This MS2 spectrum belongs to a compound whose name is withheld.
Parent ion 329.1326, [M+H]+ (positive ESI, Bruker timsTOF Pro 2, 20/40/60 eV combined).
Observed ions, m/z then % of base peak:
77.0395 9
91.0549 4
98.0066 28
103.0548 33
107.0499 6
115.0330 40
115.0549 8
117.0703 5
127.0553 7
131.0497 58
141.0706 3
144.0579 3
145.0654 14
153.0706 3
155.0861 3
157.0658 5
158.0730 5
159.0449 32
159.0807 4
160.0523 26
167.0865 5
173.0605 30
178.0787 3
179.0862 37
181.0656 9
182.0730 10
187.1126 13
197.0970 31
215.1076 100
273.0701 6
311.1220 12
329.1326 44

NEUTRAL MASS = 328.1245
PRECURSOR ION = C18H21N2O2S+
FRAGMENTS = 215.1076 C14H15O2+, 131.0497 C9H7O+, 115.0330 C4H7N2S+
FORMULA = C18H20N2O2S
RDBE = 10
GROUPS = amide; benzene ring; thiazole
SMILES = C(=O)(NCc1nccs1)C1CC12CC(C)(C)Oc1ccccc12
